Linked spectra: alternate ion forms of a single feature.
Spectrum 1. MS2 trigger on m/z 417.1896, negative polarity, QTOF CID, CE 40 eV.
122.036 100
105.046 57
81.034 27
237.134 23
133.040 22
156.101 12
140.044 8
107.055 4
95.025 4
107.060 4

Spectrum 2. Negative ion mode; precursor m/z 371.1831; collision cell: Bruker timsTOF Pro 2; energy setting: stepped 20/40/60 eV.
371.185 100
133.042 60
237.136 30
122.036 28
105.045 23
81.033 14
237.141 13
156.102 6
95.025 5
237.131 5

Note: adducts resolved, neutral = 372.1914 from 417.1896 as [M+HCOO]-, 372.1904 from 371.1831 as [M-H]-.
Q: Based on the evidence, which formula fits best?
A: C18H24N6O3
Q: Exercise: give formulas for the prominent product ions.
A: from the [M-H]- precursor, 237.136 C11H17N4O2-; 133.042 C7H5N2O-; 122.036 C5H4N3O-; 105.045 C6H5N2-; 81.033 C5H5O-
Q: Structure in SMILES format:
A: CC1CN(C(=O)Cn2cc(NC(=O)NCc3cccnc3)cn2)CC(C)O1
